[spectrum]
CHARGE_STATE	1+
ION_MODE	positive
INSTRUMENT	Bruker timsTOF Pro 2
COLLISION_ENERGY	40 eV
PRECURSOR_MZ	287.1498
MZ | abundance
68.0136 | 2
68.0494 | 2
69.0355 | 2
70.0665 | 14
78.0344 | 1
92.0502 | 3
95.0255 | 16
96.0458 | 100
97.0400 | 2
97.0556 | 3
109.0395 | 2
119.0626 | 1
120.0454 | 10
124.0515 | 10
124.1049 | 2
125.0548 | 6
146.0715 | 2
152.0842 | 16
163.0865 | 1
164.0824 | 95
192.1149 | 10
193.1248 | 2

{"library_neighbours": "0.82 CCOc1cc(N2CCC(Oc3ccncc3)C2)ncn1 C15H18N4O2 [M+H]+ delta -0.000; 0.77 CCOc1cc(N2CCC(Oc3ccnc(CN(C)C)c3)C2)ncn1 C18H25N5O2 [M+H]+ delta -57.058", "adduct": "[M+H]+", "formula": "C15H18N4O2", "precursor_ion": "C15H19N4O2+", "diagnostic_ions": "70.0665 = pyrrolinium (proline/pyrrolidine immonium)", "name": "4-ethoxy-6-[3-(pyridin-3-yloxy)pyrrolidin-1-yl]pyrimidine", "smiles": "CCOc1cc(N2CCC(Oc3cccnc3)C2)ncn1"}
